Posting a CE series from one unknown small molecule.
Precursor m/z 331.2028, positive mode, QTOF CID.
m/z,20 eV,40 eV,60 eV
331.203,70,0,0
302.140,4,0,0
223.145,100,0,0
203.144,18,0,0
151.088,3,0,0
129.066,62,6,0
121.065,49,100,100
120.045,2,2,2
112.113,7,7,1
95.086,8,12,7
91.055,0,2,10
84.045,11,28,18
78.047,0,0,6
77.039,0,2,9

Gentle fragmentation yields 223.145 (C12H19N2O2+) as the main ion, while stronger fragmentation makes 121.065 (C8H9O+) the main ion.
Which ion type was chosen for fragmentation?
[M+H]+
Best-fit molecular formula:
C19H26N2O3
Proposed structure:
C(NC(=O)C1CCC(=O)N1)C1(c2ccc(OC)cc2)CCCCC1
